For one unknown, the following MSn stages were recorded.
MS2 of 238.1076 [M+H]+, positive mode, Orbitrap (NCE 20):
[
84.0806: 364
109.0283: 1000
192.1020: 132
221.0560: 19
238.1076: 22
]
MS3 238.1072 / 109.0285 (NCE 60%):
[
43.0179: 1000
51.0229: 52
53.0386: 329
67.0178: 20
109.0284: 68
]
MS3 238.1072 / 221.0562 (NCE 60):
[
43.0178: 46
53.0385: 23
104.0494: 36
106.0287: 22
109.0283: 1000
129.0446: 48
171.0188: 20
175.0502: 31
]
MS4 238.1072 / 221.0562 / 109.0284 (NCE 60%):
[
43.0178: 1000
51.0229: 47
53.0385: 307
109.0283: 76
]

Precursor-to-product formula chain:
C12H16NO4+, minus C6H11NO2 gives C6H5O2+
formula: C12H15NO4
smiles: Cc1occc1C(=O)NC1(C(=O)O)CCCC1
